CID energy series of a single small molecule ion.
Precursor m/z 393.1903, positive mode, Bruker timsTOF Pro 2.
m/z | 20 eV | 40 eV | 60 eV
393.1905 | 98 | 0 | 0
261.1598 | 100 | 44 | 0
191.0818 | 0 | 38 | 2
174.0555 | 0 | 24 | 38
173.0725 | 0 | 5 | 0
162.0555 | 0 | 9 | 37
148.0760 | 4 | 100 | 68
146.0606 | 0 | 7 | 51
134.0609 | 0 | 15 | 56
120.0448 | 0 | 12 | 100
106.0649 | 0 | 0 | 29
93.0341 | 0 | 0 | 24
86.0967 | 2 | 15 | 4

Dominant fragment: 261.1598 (C15H21N2O2+) at low energy, 120.0448 (C7H6NO+) at high energy.
ADDUCT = [M+Na]+
FRAGMENTS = 261.1598 C15H21N2O2+, 191.0818 C10H11N2O2+, 148.0760 C9H10NO+, 146.0606 C9H8NO+, 134.0609 C8H8NO+, 120.0448 C7H6NO+, 106.0649 C7H8N+, 93.0341 C6H5O+
FORMULA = C20H26N4O3
NAME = 4-[(5-cyclopropyl-1,2,4-oxadiazol-3-yl)methyl]-N-(pentan-3-yl)-3,4-dihydro-2H-1,4-benzoxazine-2-carboxamide
SMILES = CCC(CC)NC(=O)C1CN(Cc2noc(C3CC3)n2)c2ccccc2O1
